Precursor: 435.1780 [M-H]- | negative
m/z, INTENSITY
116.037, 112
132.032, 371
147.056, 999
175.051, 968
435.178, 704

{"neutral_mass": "436.1859", "formula": "C22H24N6O4", "groups": "ester; methoxy; aniline nitrogen; benzene ring; morpholine", "smiles": "COC(=O)c1ccc(Nc2nc(Nc3cccc(OC)c3)nc(N3CCOCC3)n2)cc1", "instrument": "Orbitrap ID-X", "collision_energy": "merged NCE 20/45/60"}
